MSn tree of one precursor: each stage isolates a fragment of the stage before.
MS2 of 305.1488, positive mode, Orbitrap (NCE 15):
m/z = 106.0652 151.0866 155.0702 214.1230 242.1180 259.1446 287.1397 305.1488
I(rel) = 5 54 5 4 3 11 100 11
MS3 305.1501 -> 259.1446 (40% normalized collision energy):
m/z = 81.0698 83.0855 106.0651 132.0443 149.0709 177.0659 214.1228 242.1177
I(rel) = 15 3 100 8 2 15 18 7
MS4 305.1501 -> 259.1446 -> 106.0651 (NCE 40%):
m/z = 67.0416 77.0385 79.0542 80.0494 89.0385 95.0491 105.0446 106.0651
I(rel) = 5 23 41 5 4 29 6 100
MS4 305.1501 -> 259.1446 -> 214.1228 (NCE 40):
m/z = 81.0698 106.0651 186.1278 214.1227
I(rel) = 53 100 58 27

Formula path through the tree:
C16H21N2O4+ -(CH2O2)-> C15H19N2O2+ -(C8H11NO2)-> C7H8N+
C16H21N2O4+ -(CH2O2)-> C15H19N2O2+ -(CH3NO)-> C14H16NO+
1. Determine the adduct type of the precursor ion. [M+H]+
2. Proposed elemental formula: C16H20N2O4
3. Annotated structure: NC(=O)Cc1ccc(NC(=O)C2CCCC(C(=O)O)C2)cc1
